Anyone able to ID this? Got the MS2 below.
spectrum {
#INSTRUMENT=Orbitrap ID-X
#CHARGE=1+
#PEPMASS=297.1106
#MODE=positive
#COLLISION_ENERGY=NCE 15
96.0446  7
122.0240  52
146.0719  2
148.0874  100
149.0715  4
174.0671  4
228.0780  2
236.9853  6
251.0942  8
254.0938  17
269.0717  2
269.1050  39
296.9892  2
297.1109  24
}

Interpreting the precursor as [M+H]+ gives M = 297.1106 - 1.0073, i.e. 296.1033 Da.
Accurate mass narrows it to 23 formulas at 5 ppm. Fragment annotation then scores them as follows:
C11H13FN6O3 0.0 ppm, 78%
C12H17N4O3P -1.7 ppm, 77%
C14H12N6O2 +3.9 ppm, 97%
We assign C14H12N6O2, which fits the MS/MS peaks best (+3.9 ppm; RDBE = 12).
Annotated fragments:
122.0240 C6H4NO2+, loss of C8H9N5
96.0446 C5H6NO+, loss of C9H7N5O
These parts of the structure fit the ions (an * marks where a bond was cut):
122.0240 *C(=O)c1ccc(=O)[nH]c1
96.0446 *c1ccc(=O)[nH]c1
This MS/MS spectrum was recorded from c1ccc(-n2nnnc2C)cc1NC(=O)c1ccc(=O)[nH]c1, which has the formula C14H12N6O2.
